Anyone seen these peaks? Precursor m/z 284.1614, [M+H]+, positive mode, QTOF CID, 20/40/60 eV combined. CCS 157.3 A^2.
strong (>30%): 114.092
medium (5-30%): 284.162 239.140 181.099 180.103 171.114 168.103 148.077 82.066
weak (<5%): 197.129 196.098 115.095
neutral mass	283.1532
fragments	239.140 C12H19N2O3+; 180.103 C10H14NO2+; 168.103 C9H14NO2+; 114.092 C6H12NO+; 82.066 C5H8N+
formula	C13H21N3O4
name	1-(1-acetylazetidine-3-carbonyl)-2-(methoxymethyl)pyrrolidine-2-carboxamide
smiles	COCC1(C(N)=O)CCCN1C(=O)C1CN(C(C)=O)C1
